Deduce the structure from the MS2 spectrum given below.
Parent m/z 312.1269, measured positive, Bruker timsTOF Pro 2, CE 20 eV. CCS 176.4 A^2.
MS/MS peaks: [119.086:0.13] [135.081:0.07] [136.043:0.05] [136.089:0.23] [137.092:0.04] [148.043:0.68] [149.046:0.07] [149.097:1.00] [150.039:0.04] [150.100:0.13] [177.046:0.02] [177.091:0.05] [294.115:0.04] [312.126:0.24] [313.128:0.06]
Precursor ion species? [M+H]+
Molecular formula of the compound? C15H21NO4S
Structure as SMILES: c1c(C)cc(C)c(OCC(=O)NC2CCS(=O)(=O)C2)c1C
